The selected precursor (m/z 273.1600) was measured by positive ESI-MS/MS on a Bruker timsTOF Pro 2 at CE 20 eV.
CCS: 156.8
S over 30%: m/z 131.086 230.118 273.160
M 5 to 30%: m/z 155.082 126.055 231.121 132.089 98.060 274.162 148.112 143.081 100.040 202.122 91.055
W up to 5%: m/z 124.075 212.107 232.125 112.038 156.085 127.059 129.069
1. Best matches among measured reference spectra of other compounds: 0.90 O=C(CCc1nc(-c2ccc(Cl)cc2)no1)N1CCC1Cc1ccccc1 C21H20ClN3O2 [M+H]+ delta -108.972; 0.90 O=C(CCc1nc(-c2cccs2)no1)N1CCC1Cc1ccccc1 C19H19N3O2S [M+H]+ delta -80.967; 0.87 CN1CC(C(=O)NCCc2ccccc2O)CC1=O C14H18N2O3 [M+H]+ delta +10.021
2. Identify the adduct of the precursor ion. [M+H-CH3OH]+
3. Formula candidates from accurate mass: C17H24N2O3 (+0.8 ppm), C12H25ClN6O (+3.6 ppm), C11H25N6O2P (+4.2 ppm), C13H20N8O (+9.6 ppm); 15 CHNOPSFCl formulas within 10 ppm
4. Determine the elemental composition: C17H24N2O3
5. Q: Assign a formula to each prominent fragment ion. 230.118 C14H16NO2+; 155.082 C7H11N2O2+; 131.086 C10H11+
6. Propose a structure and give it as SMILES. COc1ccc(C2(C(=O)NCCNC(C)=O)CCCC2)cc1
